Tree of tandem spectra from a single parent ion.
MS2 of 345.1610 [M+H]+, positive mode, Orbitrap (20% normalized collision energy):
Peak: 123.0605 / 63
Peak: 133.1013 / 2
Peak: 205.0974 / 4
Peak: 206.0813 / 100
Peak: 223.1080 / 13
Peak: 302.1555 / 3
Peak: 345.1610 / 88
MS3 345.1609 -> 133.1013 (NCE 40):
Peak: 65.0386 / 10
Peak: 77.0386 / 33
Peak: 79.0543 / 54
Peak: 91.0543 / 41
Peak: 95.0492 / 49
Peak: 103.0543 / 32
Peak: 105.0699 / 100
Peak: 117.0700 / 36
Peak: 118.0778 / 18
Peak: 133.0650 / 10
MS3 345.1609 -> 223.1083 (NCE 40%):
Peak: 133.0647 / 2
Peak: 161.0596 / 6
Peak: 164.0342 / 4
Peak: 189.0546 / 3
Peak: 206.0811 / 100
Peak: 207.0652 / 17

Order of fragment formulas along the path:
C19H22FN2O3+ -(C8H7F)-> C11H15N2O3+
Question: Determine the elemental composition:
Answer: C19H21FN2O3
Question: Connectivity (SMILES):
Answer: Cc1ccc(CNC(=O)c2coc3c2C(=O)NCC(C)(C)C3)cc1F
